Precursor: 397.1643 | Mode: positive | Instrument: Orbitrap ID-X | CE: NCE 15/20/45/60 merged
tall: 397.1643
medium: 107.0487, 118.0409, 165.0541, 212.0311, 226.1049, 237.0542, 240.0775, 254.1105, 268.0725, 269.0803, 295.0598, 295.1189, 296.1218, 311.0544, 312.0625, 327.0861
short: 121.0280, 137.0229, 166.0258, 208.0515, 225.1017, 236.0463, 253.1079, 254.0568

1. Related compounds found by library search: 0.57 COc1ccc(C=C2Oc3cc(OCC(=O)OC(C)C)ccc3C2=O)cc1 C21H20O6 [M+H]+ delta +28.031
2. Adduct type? [M+H]+
3. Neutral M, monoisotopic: 396.1573
4. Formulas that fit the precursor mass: C11H25ClN10O2S (-0.2 ppm), C23H24O6 (-0.7 ppm), C12H26F2N2O10 (+3.7 ppm), C24H20N4O2 (-4.0 ppm); 63 CHNOPSFCl formulas within 5 ppm
5. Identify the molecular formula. C23H24O6
6. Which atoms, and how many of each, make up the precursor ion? C23H25O6+
7. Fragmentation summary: 327.0861 C18H15O6+; 295.0598 C17H11O5+; 269.0803 C16H13O4+; 240.0775 C15H12O3+; 118.0409 C8H6O+
8. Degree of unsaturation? 12
9. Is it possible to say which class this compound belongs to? Phenylpropanoids and polyketides > Isoflavonoids > Isoflav-2-enes
10. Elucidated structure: CCCCCOC(=O)COc1ccc2c(=O)c(-c3ccccc3OC)coc2c1
11. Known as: pentyl {[3-(2-methoxyphenyl)-4-oxo-4H-chromen-7-yl]oxy}acetate
